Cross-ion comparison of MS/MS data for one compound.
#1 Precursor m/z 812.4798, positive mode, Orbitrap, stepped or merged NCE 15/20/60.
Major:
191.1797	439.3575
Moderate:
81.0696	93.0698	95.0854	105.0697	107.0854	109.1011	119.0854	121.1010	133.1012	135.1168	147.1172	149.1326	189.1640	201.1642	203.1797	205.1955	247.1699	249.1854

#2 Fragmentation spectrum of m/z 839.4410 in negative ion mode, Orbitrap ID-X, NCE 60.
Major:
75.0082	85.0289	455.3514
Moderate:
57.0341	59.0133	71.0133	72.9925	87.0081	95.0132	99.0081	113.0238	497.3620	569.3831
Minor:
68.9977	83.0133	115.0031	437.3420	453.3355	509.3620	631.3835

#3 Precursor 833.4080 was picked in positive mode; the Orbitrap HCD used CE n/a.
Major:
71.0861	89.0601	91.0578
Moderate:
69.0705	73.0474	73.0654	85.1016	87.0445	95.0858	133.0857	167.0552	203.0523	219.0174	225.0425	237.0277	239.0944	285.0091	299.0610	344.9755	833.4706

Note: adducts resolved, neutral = 794.4460 from 812.4798 as [M+NH4]+, 794.4428 from 839.4410 as [M+HCOO]-, 794.4448 from 833.4080 as [M+K]+.
State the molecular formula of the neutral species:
C42H66O14
Assign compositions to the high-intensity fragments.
from the [M+NH4]+ precursor, 439.3575 C30H47O2+; 191.1797 C14H23+; 121.1010 C9H13+; 107.0854 C8H11+; 95.0854 C7H11+
Class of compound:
Terpene glycosides
What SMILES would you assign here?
CC1(C)CCC2(C(=O)OC3OC(CO)C(O)C(O)C3O)CCC3(C)C(=CCC4C5(C)CCC(OC6OC(C(=O)O)C(O)C(O)C6O)C(C)(C)C5CCC43C)C2C1
Any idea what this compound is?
Wedelin
